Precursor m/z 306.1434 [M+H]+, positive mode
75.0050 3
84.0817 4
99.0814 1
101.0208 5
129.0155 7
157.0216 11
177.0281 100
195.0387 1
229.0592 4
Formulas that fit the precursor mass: C9H20N7O3P (-1.3 ppm), C14H22F2NO2P (+1.6 ppm), C10H20ClN7O2 (-1.9 ppm), C13H18F3N3O2 (+3.3 ppm), C13H21F2N3OS (-4.0 ppm); 25 CHNOPSFCl formulas within 10 ppm. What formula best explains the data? C13H18F3N3O2. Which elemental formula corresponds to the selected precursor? C13H19F3N3O2+. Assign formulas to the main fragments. 229.0592 C10H8F3N2O+, 177.0281 C6H4F3N2O+, 84.0817 C5H10N+. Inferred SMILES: CCOC1CC(N(C)C(=O)c2[nH]nc(C(F)(F)F)c2C)C1. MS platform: Bruker timsTOF Pro 2. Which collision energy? 40 eV. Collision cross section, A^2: 165.2.
